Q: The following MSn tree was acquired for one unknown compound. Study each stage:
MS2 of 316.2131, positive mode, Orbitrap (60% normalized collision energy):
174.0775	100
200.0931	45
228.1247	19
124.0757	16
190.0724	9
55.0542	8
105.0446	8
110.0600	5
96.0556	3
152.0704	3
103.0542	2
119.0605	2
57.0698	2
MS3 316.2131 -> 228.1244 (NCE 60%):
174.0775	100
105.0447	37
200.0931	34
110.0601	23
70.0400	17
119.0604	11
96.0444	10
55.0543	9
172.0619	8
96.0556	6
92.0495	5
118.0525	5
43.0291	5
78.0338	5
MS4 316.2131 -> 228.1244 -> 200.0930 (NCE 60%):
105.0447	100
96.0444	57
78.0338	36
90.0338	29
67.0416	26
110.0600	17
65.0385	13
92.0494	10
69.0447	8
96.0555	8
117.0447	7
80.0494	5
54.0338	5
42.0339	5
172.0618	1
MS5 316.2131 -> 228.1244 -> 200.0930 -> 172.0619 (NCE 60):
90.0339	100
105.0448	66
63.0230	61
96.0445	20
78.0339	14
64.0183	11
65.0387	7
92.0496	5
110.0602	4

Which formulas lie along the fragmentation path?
C17H26N5O+ -(C5H12O)-> C12H14N5+ -(C2H4)-> C10H10N5+ -(C2H4)-> C8H6N5+
adduct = [M+H]+
formula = C17H25N5O
smiles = COC1CCN(c2nnc(-c3ccccn3)n2CC(C)C)CC1
